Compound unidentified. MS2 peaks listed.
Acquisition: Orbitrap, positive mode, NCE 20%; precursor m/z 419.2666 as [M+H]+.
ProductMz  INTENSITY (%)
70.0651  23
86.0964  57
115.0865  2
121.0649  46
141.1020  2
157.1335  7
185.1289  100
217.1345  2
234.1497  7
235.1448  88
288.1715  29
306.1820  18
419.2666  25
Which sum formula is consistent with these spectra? C22H34N4O4
Structure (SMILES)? CC=CC=CC=CC(=O)N(C)C(C(=O)NC(C)C(=O)N1CCCC1C(N)=O)C(C)C
